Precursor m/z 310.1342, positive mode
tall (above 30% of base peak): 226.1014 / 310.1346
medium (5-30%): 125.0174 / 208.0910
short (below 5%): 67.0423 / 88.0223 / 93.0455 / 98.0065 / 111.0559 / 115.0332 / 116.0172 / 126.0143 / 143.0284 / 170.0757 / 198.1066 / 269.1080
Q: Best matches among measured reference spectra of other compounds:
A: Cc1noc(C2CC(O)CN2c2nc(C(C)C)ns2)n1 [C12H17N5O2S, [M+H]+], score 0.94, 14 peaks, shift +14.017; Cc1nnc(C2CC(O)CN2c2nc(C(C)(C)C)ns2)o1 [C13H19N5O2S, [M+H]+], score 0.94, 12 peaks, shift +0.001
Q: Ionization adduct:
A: [M+H]+
Q: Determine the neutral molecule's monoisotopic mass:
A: 309.1259
Q: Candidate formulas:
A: C21H15N3 (+1.1 ppm), C13H19N5O2S (+3.2 ppm), C8H19F4N5OS (+7.4 ppm), C16H21FNO2P (-8.0 ppm), C10H20F5N3S (-9.3 ppm); 34 CHNOPSFCl formulas within 10 ppm
Q: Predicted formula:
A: C13H19N5O2S
Q: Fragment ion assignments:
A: 226.1014 C10H16N3OS+; 208.0910 C10H14N3S+; 125.0174 C5H5N2S+
Q: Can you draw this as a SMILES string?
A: Cc1noc(C2CC(O)CN2c2nc(C(C)(C)C)ns2)n1
Q: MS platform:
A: Bruker timsTOF Pro 2
Q: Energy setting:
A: stepped 20/40/60 eV
Q: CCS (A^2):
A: 168.9
